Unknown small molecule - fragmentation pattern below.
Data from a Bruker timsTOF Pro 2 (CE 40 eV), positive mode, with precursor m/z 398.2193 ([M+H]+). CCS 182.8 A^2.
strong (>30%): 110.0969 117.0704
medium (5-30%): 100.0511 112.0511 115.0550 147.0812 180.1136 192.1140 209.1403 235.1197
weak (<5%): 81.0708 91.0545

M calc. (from [M+H]+): 398.2193 - 1.0073 = 397.2120 Da
Elemental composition C21H27N5O3 (+1.6 ppm, RDBE 11), picked from 55 formulas within 10 ppm.
Fragment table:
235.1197 C11H15N4O2+, loss of C10H13NO
147.0812 C10H11O+, loss of C11H17N5O2
117.0704 C9H9+, loss of C12H19N5O3
110.0969 C7H12N+, loss of C14H16N4O3
100.0511 C3H6N3O+, loss of C18H22N2O2
The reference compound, Cn1c(C2C(C3CC3)CCN2C(=O)NCc2ccc3c(c2)COCC3)n[nH]c1=O, has the formula C21H27N5O3.
